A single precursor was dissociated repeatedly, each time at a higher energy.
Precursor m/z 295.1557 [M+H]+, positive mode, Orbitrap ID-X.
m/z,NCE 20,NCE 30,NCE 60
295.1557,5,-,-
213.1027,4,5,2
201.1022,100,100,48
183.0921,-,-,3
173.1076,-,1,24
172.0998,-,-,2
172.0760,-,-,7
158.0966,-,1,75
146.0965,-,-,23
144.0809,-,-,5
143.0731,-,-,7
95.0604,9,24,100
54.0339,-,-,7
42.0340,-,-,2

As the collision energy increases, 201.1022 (C12H13N2O+) gives way to 95.0604 (C5H7N2+) as the dominant ion.
Fragments: 201.1022 C12H13N2O+; 173.1076 C11H13N2+; 158.0966 C11H12N+; 146.0965 C10H12N+; 95.0604 C5H7N2+
Formula: C17H18N4O
Class: N-alkylindoles
Smiles: Cc1[nH]cnc1CN1CCc2c(c3ccccc3n2C)C1=O
Name: alosetron
